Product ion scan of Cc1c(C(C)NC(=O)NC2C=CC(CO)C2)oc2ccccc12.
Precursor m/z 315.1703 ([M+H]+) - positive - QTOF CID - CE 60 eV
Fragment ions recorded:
mzs = { 77.0395, 79.0551, 91.0549, 103.0548, 115.0549, 116.0624, 129.0705, 131.0499, 131.0862, 141.0706, 144.0577, 159.0813 };
intensities = { 121, 89, 999, 75, 398, 343, 161, 627, 317, 159, 601, 636 };
CCS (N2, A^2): 176.0
